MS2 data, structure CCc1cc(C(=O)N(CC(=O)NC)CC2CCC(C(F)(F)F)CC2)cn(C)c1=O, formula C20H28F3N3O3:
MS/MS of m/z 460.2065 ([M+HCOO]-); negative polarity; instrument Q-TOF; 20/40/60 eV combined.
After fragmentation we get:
mass:
357.1796 414.2013 277.1166 192.0901 112.0272 300.1570 113.0347
I:
999 666 345 140 75 69 50
Ion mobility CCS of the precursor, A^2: 221.3
